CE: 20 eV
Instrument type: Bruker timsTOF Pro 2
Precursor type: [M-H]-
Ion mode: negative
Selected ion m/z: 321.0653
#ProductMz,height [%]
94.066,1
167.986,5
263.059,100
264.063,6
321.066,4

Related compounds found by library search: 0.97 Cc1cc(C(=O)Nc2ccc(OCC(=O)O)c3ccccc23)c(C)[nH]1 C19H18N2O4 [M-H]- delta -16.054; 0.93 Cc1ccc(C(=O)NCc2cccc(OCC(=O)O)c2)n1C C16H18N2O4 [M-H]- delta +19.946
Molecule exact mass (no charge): 322.0720
Which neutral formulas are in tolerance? C15H15ClN2O4 (+1.7 ppm), C13H17ClF2N2OS (+2.4 ppm), C17H6N8 (+3.2 ppm), C8H17F2N2O7P (-4.9 ppm); 86 CHNOPSFCl formulas within 10 ppm
Deduce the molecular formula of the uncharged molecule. C15H15ClN2O4
Canonical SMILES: Cc1cc(C(=O)Nc2ccc(OCC(=O)O)c(Cl)c2)c(C)[nH]1
